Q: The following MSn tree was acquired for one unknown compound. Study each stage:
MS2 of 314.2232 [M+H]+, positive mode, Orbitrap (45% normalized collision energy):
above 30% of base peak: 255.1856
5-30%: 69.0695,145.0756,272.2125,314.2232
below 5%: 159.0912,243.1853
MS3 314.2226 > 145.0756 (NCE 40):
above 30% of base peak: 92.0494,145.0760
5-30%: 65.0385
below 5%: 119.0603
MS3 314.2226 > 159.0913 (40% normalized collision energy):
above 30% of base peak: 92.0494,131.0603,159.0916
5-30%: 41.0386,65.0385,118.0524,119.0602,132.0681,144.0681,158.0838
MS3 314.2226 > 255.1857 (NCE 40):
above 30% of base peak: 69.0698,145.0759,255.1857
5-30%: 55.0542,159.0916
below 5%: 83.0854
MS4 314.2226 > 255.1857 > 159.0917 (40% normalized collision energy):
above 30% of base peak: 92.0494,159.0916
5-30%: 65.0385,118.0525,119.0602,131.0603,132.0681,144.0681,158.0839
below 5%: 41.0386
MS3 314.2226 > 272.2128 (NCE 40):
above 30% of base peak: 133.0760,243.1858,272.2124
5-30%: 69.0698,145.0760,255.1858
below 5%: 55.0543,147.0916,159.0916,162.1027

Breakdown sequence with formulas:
C19H28N3O+ -(C10H19NO)-> C9H9N2+
C19H28N3O+ -(C9H17NO)-> C10H11N2+
C19H28N3O+ -(C2H5NO)-> C17H23N2+ -(C7H12)-> C10H11N2+
C19H28N3O+ -(C2H2O)-> C17H26N3+
Q: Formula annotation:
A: C19H27N3O
Q: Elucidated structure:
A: CC(=O)NCCc1nc2ccccc2n1CCC1CCCCC1
